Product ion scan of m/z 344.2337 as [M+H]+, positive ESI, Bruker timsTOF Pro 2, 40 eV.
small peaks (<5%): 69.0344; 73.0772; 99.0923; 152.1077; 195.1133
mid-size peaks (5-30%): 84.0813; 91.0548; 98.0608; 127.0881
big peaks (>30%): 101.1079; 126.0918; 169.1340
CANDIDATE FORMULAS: C11H31FN7O2P (+1.0 ppm), C20H29N3O2 (+1.3 ppm), C15H32F3N3S (-1.4 ppm), C18H34NO3P (-3.5 ppm), C18H28F3N3 (+8.4 ppm); 21 CHNOPSFCl formulas within 10 ppm
FORMULA: C20H29N3O2
GROUPS: amide; urea; benzene ring
SMILES: CCC(Cc1ccccc1)NC(=O)N1CCCN(C(=O)C2CC2)CC1
